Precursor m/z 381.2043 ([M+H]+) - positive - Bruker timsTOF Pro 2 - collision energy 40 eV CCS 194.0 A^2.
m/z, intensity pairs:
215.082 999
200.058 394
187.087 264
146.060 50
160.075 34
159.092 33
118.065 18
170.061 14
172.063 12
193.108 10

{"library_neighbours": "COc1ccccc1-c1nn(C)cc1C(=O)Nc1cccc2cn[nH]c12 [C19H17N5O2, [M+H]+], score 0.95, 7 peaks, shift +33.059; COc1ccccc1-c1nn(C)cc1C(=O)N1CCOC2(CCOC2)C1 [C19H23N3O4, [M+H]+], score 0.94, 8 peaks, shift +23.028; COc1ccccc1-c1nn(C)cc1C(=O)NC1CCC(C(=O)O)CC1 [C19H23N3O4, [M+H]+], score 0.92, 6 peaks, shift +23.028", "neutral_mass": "380.1961", "formula": "C20H24N6O2", "precursor_ion": "C20H25N6O2+", "rdbe": "12", "smiles": "COc1ccccc1-c1nn(C)cc1C(=O)N1CCC(Cn2cncn2)CC1"}
